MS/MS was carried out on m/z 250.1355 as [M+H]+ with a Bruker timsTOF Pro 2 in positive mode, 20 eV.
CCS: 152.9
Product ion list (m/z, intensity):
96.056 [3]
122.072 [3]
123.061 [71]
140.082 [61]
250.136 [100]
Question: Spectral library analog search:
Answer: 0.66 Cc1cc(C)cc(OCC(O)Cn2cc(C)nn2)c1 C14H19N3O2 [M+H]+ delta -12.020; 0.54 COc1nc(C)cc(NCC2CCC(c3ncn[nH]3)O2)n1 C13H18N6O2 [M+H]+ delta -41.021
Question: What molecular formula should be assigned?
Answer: C13H16FN3O
Question: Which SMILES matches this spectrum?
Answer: Cc1cccc(F)c1CNc1ccn(CCO)n1
